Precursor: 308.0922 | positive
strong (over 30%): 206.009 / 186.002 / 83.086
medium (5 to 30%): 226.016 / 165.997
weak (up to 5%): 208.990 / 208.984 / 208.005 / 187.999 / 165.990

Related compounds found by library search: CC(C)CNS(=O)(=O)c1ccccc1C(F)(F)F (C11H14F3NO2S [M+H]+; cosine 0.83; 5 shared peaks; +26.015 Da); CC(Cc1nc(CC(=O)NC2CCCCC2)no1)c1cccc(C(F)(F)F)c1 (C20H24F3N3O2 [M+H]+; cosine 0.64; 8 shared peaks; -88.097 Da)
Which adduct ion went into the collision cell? [M+H]+
Formula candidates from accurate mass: C13H16F3NO2S (-1.5 ppm), C12H19Cl2N3O2 (-1.7 ppm), C8H14FN7O3S (-4.4 ppm), C10H15ClF5N3 (-8.3 ppm), C10H20ClF2NO3S (+9.4 ppm); 55 CHNOPSFCl formulas within 10 ppm
What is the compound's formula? C13H16F3NO2S
How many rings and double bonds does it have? 5
Present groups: sulfonamide; benzene ring; trifluoromethyl
Translate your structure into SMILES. O=S(=O)(NCC1CCCC1)c1ccccc1C(F)(F)F
Which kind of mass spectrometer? Bruker timsTOF Pro 2
Which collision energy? 20 eV
CCS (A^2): 161.0
